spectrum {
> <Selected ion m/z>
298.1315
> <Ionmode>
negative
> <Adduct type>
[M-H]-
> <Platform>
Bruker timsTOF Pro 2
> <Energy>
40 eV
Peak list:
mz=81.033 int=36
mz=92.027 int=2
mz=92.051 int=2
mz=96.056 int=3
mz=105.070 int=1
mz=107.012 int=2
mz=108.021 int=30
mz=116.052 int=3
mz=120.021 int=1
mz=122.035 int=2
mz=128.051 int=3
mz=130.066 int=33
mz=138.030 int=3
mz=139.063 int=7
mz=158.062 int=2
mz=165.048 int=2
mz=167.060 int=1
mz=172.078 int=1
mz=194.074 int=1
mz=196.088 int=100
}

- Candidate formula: C15H17N5O2
- What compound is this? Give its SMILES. NC(=O)Cn1cc(NC(=O)N2CCc3ccccc3C2)cn1
